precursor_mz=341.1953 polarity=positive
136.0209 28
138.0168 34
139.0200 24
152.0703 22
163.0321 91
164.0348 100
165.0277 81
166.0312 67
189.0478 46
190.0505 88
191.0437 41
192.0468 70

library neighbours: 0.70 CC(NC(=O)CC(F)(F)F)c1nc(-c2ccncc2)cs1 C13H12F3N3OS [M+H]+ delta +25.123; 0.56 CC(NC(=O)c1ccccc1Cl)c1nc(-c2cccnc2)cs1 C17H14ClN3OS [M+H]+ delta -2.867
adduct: [M+Na]+
candidate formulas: C17H26N4O2 (+1.6 ppm), C16H31ClN2O2 (-4.2 ppm), C12H27ClN8 (+4.3 ppm); 7 CHNOPSFCl formulas within 5 ppm
formula: C17H26N4O2
instrument: Orbitrap ID-X
collision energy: 60% (normalized)
